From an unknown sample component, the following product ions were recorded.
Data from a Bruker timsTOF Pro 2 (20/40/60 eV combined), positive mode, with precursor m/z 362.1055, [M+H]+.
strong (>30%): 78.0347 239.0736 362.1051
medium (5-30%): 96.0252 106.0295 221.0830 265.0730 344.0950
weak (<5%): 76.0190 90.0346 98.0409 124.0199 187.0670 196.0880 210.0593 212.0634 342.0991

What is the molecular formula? C19H12FN5O2
Structure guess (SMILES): O=C(Nc1ccccc1-c1noc(-c2ncccc2F)n1)c1ccccn1
